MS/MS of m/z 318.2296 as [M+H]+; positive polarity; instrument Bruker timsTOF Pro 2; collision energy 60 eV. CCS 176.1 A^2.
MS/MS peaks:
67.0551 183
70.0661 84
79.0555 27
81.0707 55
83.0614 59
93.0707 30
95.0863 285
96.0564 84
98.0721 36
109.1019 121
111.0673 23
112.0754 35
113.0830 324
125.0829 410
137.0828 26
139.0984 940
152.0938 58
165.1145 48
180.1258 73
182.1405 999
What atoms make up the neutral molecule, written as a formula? C17H27N5O. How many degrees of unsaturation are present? 7. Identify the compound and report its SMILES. Cc1nnc(N2CCN(C(=O)CC3CC4CCC3C4)CC2)n1C.
